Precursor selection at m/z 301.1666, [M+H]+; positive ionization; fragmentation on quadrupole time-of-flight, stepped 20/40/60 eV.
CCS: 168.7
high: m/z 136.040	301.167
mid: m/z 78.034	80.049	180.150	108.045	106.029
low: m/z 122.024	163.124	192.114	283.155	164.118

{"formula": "C16H20N4O2", "smiles": "COc1ncccc1C(=O)N1CCCC(c2cc(C)[nH]n2)C1"}
